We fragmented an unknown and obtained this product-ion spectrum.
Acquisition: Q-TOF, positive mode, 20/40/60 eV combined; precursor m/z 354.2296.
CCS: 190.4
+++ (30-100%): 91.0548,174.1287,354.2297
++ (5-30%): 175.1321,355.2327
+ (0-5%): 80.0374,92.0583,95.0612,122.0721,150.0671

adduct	[M+H]+
neutral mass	353.2216
precursor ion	C20H28N5O+
fragments	174.1287 C12H16N+; 150.0671 C7H8N3O+; 91.0548 C7H7+
diagnostic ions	91.0548 = benzyl/tropylium
formula	C20H27N5O
rdbe	10
groups	amide, tertiary amine, benzene ring, piperidine
smiles	CN(C)c1cnc(C(=O)N(C)C2CCCN(Cc3ccccc3)C2)cn1
name	N-(1-benzylpiperidin-3-yl)-5-(dimethylamino)-N-methylpyrazine-2-carboxamide
